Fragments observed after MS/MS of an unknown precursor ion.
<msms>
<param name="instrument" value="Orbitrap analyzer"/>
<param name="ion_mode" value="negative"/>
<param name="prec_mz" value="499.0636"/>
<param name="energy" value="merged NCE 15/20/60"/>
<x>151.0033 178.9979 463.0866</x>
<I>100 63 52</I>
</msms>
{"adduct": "[M+Cl]-", "neutral_mass": "464.0955", "fragments": "463.0866 C21H19O12-, 151.0033 C7H3O4-", "formula": "C21H20O12", "rdbe": "12", "np_class": "Shikimates and Phenylpropanoids > Flavonoids > Flavonols", "groups": "phenol; alcohol; glycoside; benzene ring", "smiles": "O=c1c(O)c(-c2ccc(O)c(OC3OC(CO)C(O)C(O)C3O)c2)oc2cc(O)cc(O)c12", "name": "quercetin-3'-glucoside", "reported_from": "Gossypium hirsutum, Gossypium arboreum"}
